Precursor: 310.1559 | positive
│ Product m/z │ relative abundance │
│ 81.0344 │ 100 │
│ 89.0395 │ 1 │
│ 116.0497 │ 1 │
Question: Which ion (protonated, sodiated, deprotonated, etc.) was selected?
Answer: [M+H]+
Question: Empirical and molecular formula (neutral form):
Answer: C18H19N3O2
Question: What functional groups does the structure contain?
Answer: amide; tertiary amine; nitrile; benzene ring; piperazine; furan
Question: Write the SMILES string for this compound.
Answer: Cc1cc(C#N)ccc1C(=O)N1CCN(Cc2ccco2)CC1
Question: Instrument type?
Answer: Bruker timsTOF Pro 2
Question: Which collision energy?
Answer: 60 eV
Question: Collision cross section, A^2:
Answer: 182.8
